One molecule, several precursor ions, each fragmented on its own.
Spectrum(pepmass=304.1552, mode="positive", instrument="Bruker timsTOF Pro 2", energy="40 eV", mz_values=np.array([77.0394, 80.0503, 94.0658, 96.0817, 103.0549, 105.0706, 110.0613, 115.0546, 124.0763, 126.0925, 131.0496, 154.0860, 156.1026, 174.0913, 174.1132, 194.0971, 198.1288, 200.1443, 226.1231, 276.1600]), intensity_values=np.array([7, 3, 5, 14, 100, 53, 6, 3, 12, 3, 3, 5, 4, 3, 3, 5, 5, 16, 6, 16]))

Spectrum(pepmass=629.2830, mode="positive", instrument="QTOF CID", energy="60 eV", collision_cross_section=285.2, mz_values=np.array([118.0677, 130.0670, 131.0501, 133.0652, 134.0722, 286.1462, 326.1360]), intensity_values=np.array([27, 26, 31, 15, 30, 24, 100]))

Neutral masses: 303.1479 from 304.1552 as [M+H]+, 303.1469 from 629.2830 as [2M+Na]+.
FORMULA: C17H21NO4
FRAGMENTS: from the [M+H]+ precursor, 276.1600 C16H22NO3+; 200.1443 C14H18N+; 105.0706 C8H9+; 103.0549 C8H7+; 96.0817 C6H10N+
NAME: 1-{bicyclo[4.2.0]octa-1,3,5-triene-7-carbonyl}-3-(methoxymethyl)piperidine-3-carboxylic acid
SMILES: COCC1(C(=O)O)CCCN(C(=O)C2Cc3ccccc32)C1
